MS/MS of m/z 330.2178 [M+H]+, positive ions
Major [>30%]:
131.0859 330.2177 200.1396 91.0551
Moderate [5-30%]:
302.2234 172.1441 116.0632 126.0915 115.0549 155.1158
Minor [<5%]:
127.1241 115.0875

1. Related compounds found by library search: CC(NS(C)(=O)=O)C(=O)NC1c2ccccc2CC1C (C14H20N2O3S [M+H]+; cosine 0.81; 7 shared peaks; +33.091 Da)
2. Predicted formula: C19H27N3O2
3. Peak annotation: 302.2234 C18H28N3O+, 200.1396 C9H18N3O2+, 172.1441 C8H18N3O+, 131.0859 C10H11+, 91.0551 C7H7+
4. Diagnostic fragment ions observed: 91.0551 = benzyl/tropylium
5. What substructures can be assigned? amide; lactam; tertiary amine; benzene ring; piperazine
6. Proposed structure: CN1CCN(CC(=O)NC2CCCc3ccccc32)C(C)(C)C1=O
7. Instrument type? Bruker timsTOF Pro 2
8. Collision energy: 20/40/60 eV combined
9. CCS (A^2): 242.1
